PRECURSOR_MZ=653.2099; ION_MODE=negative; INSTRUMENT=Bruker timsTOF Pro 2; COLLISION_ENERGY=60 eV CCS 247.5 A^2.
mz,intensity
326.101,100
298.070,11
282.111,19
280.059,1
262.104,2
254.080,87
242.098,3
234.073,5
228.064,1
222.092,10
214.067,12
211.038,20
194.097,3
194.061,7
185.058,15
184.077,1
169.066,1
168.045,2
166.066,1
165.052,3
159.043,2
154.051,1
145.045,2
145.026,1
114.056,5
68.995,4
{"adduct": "[2M-H]-", "formula": "C16H16F3NO3", "fragments": "326.101 C16H15F3NO3-; 298.070 C14H11F3NO3-; 282.111 C15H15F3NO-; 254.080 C13H11F3NO-; 234.073 C13H10F2NO-; 211.038 C11H6F3O-; 114.056 C5H8NO2-; 68.995 CF3-", "groups": "carboxylic acid; amide; benzene ring; trifluoromethyl", "smiles": "O=C(NC1(C(=O)O)CCC1)C1CC1c1ccccc1C(F)(F)F"}
